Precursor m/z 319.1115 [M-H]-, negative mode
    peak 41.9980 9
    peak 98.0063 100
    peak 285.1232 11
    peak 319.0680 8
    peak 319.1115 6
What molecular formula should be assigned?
C16H20N2O3S
Identify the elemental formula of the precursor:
C16H19N2O3S-
Structure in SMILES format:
Cc1ccc(C(CNC(=O)Nc2cccs2)OCCO)cc1
MS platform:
Orbitrap ID-X
Collision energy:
NCE 20
